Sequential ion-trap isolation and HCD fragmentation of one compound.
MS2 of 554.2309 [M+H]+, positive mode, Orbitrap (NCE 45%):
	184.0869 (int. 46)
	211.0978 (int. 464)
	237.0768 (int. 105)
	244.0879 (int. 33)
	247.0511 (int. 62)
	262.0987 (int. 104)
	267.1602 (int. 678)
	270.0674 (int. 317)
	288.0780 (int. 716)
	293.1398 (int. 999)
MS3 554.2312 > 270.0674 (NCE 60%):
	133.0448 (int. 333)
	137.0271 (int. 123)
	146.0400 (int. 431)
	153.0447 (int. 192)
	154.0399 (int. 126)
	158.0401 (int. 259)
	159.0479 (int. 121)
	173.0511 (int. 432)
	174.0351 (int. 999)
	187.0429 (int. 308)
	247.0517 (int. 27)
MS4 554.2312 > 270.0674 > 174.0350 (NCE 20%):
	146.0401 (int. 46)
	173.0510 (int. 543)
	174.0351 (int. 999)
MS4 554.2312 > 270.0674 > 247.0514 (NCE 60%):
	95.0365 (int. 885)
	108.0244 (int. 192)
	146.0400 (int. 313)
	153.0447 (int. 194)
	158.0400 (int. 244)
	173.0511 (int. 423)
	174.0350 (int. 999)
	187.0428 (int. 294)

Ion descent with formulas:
C30H29FN7O3+ -(C16H20N4O)-> C14H9FN3O2+
What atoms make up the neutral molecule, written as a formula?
C30H28FN7O3
Which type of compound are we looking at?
Ethers
Enter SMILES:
CNC(=O)c1cc(Oc2ccc(NC(=O)Nc3cc(C(C)(C)C)nn3-c3ccc4ncccc4c3)c(F)c2)ccn1
Compound:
Rebastinib
